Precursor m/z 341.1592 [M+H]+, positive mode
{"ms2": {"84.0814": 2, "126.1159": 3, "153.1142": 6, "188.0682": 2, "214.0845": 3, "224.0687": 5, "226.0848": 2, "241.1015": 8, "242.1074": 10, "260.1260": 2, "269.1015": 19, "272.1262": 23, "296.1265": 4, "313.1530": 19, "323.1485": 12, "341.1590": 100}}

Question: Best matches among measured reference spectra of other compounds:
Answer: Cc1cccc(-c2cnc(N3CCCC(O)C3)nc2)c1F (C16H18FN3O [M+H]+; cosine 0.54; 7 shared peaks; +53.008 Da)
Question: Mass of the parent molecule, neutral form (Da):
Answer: 340.1511
Question: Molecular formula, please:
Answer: C16H19F3N4O
Question: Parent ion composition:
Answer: C16H20F3N4O+
Question: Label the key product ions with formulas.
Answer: 323.1485 C16H18F3N4+, 272.1262 C14H17F3NO+, 269.1015 C12H12F3N4+
Question: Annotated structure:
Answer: CC1(C)CN(Cc2c[nH]nn2)CC(c2cccc(C(F)(F)F)c2)O1
Question: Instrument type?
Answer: Bruker timsTOF Pro 2
Question: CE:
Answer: 20 eV
Question: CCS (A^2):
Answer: 183.7
